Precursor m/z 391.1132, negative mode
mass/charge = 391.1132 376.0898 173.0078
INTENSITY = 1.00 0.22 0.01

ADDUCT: [M-H]-
FORMULA: C19H21FN2O4S
FRAGMENTS: 376.0898 C18H17FN2O4S-
RDBE: 10
GROUPS: lactam, aniline nitrogen, sulfonamide, benzene ring, aryl fluoride
SMILES: C1(C)(C)COc2ccc(NS(=O)(=O)c3ccc(F)cc3C)cc2N(C)C1=O
INSTRUMENT: Orbitrap ID-X
COLLISION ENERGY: NCE 20%
